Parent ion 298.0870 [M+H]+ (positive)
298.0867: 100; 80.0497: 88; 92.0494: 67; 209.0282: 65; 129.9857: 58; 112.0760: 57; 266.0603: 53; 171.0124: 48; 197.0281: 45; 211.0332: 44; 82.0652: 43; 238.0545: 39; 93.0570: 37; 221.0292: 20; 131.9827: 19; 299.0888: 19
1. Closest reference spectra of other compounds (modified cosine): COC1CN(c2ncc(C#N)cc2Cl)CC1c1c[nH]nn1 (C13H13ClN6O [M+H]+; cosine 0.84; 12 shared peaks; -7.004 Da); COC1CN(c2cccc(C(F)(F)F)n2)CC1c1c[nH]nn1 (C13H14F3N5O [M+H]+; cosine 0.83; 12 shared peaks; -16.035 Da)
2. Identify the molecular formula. C12H13ClFN5O
3. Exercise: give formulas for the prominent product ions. 266.0603 C11H10ClFN5+; 209.0282 C10H7ClFN2+; 197.0281 C9H7ClFN2+; 171.0124 C7H5ClFN2+; 129.9857 C5H2ClFN+; 82.0652 C5H8N+; 80.0497 C5H6N+
4. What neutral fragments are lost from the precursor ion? CH4O (methanol) to 266.0603
5. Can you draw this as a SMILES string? COC1CN(c2ncc(Cl)cc2F)CC1c1c[nH]nn1
6. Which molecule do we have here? 5-chloro-3-fluoro-2-[(3S,4S)-3-methoxy-4-(1H-1,2,3-triazol-4-yl)pyrrolidin-1-yl]pyridine
7. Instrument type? Bruker timsTOF Pro 2
8. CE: stepped 20/40/60 eV
9. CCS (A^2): 161.4
